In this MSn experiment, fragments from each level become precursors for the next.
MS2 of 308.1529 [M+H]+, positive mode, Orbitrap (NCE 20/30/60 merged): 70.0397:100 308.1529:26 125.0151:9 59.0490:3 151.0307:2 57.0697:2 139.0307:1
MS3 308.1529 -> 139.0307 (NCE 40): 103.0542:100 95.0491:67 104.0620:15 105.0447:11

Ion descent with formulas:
C16H23ClN3O+ -(C8H15N3O)-> C8H8Cl+
Question: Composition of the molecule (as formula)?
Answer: C16H22ClN3O
Question: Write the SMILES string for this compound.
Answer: CC(C)(C)C(O)(CCc1ccc(Cl)cc1)Cn1cncn1
Question: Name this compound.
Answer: Tebuconazole
